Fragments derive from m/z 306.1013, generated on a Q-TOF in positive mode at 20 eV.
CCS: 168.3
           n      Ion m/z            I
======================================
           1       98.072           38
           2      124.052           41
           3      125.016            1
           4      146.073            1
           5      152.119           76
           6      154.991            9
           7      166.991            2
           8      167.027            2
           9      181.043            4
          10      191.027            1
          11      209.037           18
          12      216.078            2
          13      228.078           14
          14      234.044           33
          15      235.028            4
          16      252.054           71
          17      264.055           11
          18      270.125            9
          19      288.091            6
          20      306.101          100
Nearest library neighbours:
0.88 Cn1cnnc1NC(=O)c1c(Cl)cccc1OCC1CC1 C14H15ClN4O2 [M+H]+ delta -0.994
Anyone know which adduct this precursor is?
[M+H]+
Give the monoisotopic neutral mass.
305.0931
Candidate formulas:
C11H9F2N9 (-2.9 ppm), C15H16ClN3O2 (+3.0 ppm), C10H17Cl2N7 (+5.8 ppm); 48 CHNOPSFCl formulas within 10 ppm
Assigned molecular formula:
C15H16ClN3O2
Molecular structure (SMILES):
c1ccc(Cl)c(C(=O)Nc2nccn2C)c1OCC1CC1
